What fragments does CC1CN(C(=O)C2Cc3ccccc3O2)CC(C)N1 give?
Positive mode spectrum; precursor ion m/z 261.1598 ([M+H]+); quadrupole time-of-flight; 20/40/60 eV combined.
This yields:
[65.0389=39 [C5H5+],91.0544=1000 [C7H7+],98.0968=38 [C6H12N+],103.0544=22 [C8H7+],113.1075=28 [C6H13N2+],115.1234=186 [C6H15N2+],119.0496=455 [C8H7O+],204.1027=276 [C12H14NO2+],233.1653=51 [C14H21N2O+],244.1338=31 [C15H18NO2+],261.1604=493 [C15H21N2O2+]]
